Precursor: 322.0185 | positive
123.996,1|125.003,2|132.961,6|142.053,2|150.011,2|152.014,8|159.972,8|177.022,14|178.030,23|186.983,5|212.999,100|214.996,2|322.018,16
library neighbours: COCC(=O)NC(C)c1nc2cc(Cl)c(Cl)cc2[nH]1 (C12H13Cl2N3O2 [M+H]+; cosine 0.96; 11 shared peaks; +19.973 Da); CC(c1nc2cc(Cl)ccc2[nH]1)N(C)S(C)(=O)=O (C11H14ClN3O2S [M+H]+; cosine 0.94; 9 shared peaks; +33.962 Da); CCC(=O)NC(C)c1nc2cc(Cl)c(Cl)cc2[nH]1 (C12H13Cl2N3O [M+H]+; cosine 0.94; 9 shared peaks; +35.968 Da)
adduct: [M+H]+
candidate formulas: C11H13Cl2N3O2S (+2.1 ppm), C9H9ClFN5O3S (+4.2 ppm), C15H9F2NOS2 (+5.8 ppm); 80 CHNOPSFCl formulas within 10 ppm
formula: C11H13Cl2N3O2S
smiles: CCS(=O)(=O)NC(C)c1nc2cc(Cl)c(Cl)cc2[nH]1
instrument: Bruker timsTOF Pro 2
collision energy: 20/40/60 eV combined
ccs: 170.1
